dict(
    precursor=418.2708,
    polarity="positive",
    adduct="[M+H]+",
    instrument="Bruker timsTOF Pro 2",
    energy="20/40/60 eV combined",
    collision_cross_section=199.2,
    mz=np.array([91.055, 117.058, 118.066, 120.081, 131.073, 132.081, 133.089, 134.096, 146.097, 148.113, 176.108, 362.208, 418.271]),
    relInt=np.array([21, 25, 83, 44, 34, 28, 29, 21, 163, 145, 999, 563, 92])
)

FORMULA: C23H35N3O4
SMILES: CN(Cc1ccccc1N1CCOCC1)C(=O)C1CCCN(C(=O)OC(C)(C)C)C1
